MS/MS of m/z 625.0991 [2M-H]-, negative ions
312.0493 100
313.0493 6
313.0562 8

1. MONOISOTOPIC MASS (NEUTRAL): 313.0539
2. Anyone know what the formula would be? C14H16ClNO3S
3. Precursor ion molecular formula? C28H31Cl2N2O6S2-
4. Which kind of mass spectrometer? Bruker timsTOF Pro 2
5. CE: 20 eV
6. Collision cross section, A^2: 237.0
